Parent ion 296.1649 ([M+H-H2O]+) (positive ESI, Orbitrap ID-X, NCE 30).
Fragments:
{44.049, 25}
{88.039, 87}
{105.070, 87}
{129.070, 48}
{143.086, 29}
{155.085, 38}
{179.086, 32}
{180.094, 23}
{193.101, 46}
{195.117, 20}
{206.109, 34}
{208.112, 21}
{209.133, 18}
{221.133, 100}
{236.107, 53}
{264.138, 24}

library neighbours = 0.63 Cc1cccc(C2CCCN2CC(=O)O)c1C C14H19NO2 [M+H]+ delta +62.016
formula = C19H23NO3
groups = alcohol; methoxy; carbamate; benzene ring; pyrrolidine; alkyne
smiles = COC(=O)N1CCC2C1CCCC2(O)C#Cc1cccc(C)c1
name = Mavoglurant
